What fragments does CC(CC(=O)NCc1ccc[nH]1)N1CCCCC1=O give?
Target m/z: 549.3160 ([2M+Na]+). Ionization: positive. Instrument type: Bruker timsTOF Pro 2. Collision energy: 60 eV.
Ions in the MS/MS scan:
187.0858	14	C11H11N2O+
207.1121	100	C11H15N2O2+
286.1518	58	C14H21N3NaO2+
CCS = 223.9
